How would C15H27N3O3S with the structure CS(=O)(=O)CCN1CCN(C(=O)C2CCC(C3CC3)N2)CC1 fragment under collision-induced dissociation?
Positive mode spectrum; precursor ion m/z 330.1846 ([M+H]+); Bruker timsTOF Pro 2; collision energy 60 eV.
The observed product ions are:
s (30-100%): m/z 110.097 [C7H12N+]; 99.092 [C5H11N2+]; 93.070 [C7H9+]; 77.039 [C6H5+]; 91.055 [C7H7+]; 67.054 [C5H7+]; 68.050 [C4H6N+]
m (5-30%): m/z 108.081 [C7H10N+]
